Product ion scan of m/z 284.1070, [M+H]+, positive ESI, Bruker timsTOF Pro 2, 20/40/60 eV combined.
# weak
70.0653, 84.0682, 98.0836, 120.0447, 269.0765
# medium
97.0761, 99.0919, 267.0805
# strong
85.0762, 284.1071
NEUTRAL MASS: 283.0991
PRECURSOR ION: C12H18N3O3S+
FRAGMENTS: 267.0805 C12H15N2O3S+; 99.0919 C5H11N2+; 98.0836 C5H10N2+; 97.0761 C5H9N2+; 85.0762 C4H9N2+; 70.0653 C4H8N+
NEUTRAL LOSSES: H3N (ammonia) to 267.0805
FORMULA: C12H17N3O3S
SMILES: CC1CN(S(=O)(=O)c2cccc(C(N)=O)c2)CCN1
